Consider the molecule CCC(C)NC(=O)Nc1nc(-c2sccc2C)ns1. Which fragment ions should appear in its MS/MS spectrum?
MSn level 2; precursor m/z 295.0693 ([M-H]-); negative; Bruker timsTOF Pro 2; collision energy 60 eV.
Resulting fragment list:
MID-SIZE PEAKS (5–30 %):
139.975 140.984
BIG PEAKS (> 30 %):
72.986 109.011 82.995
CCS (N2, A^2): 255.4
